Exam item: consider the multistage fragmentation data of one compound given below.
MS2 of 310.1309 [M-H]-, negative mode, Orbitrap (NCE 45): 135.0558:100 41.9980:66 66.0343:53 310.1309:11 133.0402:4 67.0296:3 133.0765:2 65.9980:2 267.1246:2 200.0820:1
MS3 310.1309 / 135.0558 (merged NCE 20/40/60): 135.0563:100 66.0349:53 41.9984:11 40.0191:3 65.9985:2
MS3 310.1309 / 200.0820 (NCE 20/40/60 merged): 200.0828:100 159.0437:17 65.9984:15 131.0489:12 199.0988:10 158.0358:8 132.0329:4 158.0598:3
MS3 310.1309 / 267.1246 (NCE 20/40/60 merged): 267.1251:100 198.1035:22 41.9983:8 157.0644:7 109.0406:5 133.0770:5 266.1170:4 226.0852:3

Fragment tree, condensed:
C16H16N5O2-, minus C9H9N3O gives C7H7N2O-
C16H16N5O2-, minus CHNO gives C15H15N4O-
Question: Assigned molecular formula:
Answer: C16H17N5O2
Question: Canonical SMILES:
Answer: O=C(Nc1cnc(CC2CC2)nc1)c1cc(=O)[nH]c(C2CC2)n1
